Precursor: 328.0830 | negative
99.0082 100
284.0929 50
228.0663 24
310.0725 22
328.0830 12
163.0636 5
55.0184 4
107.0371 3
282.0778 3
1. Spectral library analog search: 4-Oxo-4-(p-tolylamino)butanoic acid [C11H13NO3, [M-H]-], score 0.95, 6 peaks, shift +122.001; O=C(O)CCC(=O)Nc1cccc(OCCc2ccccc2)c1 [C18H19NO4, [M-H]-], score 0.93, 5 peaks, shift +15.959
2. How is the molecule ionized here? [M-H]-
3. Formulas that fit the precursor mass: C13H11F4N5O (+0.9 ppm), C17H15NO6 (+1.0 ppm), C15H15ClF3N3 (-1.2 ppm), C9H16F5NO6 (+1.5 ppm), C18H19NOS2 (-1.6 ppm); 31 CHNOPSFCl formulas within 5 ppm
4. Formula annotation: C17H15NO6
5. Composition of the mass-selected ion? C17H14NO6-
6. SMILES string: O=C(O)CCC(=O)Nc1ccc(Oc2ccc3c(c2)OCO3)cc1
7. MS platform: Orbitrap ID-X
8. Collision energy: 30% (normalized)
